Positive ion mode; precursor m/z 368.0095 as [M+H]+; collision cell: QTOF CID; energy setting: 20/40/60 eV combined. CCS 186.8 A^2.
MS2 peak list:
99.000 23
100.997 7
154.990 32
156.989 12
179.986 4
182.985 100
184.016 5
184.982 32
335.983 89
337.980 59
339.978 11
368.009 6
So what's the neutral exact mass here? 367.0014
Give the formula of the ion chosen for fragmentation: C16H12Cl2NO5+
Fragment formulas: 335.983 C15H8Cl2NO4+; 184.016 C8H7ClNO2+; 182.985 C8H4ClO3+; 179.986 C8H3ClNO2+; 154.990 C7H4ClO2+; 99.000 C5H4Cl+
Formula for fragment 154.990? C7H4ClO2+
Neutral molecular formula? C16H11Cl2NO5
Structural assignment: COC(=O)c1cc(NC(=O)c2cc(Cl)c3c(c2)OCO3)ccc1Cl
